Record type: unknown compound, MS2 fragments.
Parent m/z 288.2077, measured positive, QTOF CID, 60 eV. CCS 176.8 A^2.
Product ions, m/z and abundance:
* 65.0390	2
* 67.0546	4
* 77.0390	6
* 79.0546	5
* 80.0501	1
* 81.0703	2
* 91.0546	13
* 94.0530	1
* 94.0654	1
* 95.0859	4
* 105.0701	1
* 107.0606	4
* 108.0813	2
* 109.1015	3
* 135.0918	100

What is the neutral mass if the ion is [M+H]+? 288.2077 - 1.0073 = 287.2004 Da.
Candidate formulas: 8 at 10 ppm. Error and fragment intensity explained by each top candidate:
C17H25N3O +2.3 ppm, 100%
C7H23F2N9O +3.7 ppm, 68%
C10H22FN9 +7.7 ppm, 100%
Candidates C17H25N3O and C10H22FN9 share identical fragment coverage; final call C17H25N3O (+2.3 ppm, RDBE 7).
Taking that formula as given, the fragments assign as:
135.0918 C8H11N2+, loss of C9H15NO
107.0606 C6H7N2+, loss of C11H19NO
95.0859 C7H11+, loss of C10H15N3O
91.0546 C7H7+, loss of C10H19N3O
79.0546 C6H7+, loss of C11H19N3O
67.0546 C5H7+, loss of C12H19N3O
It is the C17H25N3O compound drawn as C1CC2CC1C(CC(=O)NCc1cc3n(n1)CCCC3)C2.
